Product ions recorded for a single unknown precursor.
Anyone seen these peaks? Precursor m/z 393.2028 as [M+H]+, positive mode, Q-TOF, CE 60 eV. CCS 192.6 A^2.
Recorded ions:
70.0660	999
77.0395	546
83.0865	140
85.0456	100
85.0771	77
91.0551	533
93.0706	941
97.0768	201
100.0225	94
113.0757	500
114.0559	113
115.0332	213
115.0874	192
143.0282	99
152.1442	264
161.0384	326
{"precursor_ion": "C18H31F2N2O3S+", "fragments": "152.1442 C10H18N+; 115.0874 C5H11N2O+; 113.0757 C7H10F+; 97.0768 C5H9N2+; 85.0771 C4H9N2+; 85.0456 C5H6F+; 83.0865 C6H11+; 70.0660 C4H8N+", "formula": "C18H30F2N2O3S", "rdbe": "4", "groups": "lactam; sulfonamide", "smiles": "O=C1C(NS(=O)(=O)CC2CCCCC2(F)F)CCCN1C1CCCCC1"}
